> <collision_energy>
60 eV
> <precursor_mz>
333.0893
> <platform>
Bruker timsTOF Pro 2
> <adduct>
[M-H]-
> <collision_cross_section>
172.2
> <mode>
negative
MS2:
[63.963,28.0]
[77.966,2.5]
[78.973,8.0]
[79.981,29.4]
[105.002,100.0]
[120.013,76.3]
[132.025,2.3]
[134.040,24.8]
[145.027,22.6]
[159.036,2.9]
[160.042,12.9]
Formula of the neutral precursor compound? C14H17F3N2O2S
What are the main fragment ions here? 145.027 C7H4F3-; 134.040 C8H5FN-; 120.013 C3H6NO2S-; 105.002 C3H5O2S-; 79.981 H2NO2S-; 78.973 HNO2S-; 63.963 O2S-
2D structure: O=S(=O)(NC1CCN(c2ccccc2C(F)(F)F)C1)C1CC1
What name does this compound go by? N-{1-[2-(trifluoromethyl)phenyl]pyrrolidin-3-yl}cyclopropanesulfonamide
